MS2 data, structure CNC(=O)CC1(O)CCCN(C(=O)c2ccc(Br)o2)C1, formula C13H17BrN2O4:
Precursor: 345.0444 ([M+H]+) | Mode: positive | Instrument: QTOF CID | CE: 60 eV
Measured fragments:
(66.009; 5)
(77.039; 3)
(79.054; 6)
(81.069; 6)
(94.065; 5)
(95.074; 4)
(96.080; 4)
(110.060; 3)
(110.098; 3)
(116.934; 28)
(138.091; 2)
(144.929; 7)
(172.924; 100)
